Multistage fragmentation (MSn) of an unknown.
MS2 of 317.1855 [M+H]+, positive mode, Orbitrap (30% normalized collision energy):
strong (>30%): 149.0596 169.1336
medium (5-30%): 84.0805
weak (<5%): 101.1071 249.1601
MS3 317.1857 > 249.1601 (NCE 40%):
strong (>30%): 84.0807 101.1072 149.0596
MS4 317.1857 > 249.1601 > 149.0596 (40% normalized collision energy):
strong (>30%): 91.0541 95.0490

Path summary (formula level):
C18H25N2O3+ -(C4H4O)-> C14H21N2O2+ -(C5H12N2)-> C9H9O2+
Q: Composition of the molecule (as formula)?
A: C18H24N2O3
Q: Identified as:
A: N-[1-(5-ethyl-2-hydroxybenzoyl)piperidin-4-yl]cyclopropanecarboxamide
Q: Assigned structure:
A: C1(C(=O)NC2CCN(C(=O)c3cc(CC)ccc3O)CC2)CC1
